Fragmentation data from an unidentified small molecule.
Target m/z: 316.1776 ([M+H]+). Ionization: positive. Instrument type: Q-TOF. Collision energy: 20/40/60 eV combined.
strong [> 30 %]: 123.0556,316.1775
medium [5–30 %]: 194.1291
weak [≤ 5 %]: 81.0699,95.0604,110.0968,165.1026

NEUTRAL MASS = 315.1695
PRECURSOR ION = C16H22N5O2+
FRAGMENTS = 194.1291 C10H16N3O+; 123.0556 C6H7N2O+
FORMULA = C16H21N5O2
RDBE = 9
GROUPS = amide, pyrrolidine, pyrazole
SMILES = C12(c3nc(C)no3)CCCC1CN(C(=O)c1n[nH]c(C)c1C)C2
